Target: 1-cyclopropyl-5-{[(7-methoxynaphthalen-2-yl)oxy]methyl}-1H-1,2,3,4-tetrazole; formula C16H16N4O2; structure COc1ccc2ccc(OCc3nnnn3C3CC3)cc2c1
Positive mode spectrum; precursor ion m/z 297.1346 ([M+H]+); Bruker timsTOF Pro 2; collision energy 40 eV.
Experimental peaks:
strong (>30%): 144.057 157.065 174.068
medium (5-30%): 127.055 131.049 142.042 159.081 187.076
